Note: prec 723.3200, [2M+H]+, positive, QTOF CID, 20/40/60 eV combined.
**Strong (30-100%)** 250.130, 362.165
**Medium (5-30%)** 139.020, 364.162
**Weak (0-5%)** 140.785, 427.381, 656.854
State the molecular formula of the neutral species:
C17H23N5O2S
Structural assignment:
O=C(Nc1ncn(CC(=O)N2CCCCCC2)n1)c1ccc(CC)s1
Compound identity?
N-{1-[2-(azepan-1-yl)-2-oxoethyl]-1H-1,2,4-triazol-3-yl}-5-ethylthiophene-2-carboxamide
